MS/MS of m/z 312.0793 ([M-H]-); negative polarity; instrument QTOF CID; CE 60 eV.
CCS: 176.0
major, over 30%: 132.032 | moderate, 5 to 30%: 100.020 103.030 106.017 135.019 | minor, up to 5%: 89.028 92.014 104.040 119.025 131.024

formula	C16H12FN3O3
smiles	c1(NC(=O)c2cc(-c3cccc(F)c3)no2)ccc(OC)nc1
